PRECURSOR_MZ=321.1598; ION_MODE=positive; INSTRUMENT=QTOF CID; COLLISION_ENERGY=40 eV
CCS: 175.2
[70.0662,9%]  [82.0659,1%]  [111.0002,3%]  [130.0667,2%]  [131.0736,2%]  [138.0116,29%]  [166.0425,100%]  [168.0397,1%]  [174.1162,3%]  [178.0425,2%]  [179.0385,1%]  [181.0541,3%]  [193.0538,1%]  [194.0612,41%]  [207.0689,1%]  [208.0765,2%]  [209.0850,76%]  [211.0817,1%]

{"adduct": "[M+H]+", "formula": "C15H21ClN6", "name": "1-(3-chlorophenyl)-4-[(1-propyl-1H-1,2,3,4-tetrazol-5-yl)methyl]piperazine", "smiles": "CCCn1nnnc1CN1CCN(c2cccc(Cl)c2)CC1"}
